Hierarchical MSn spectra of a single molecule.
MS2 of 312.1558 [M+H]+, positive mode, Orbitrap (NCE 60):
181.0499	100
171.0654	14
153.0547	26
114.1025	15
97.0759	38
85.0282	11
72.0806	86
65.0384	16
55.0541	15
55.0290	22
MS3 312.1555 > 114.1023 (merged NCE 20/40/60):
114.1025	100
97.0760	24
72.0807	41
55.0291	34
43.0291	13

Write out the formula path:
C14H22N3O5+ -(C9H10O5)-> C5H12N3+
- What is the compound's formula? C14H21N3O5
- Which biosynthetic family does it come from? Shikimates and Phenylpropanoids > Phenolic acids (C6-C1)
- Compound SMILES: COc1cc(C(=O)OCCCCN=C(N)N)cc(OC)c1O
- Can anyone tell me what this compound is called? Leonurine
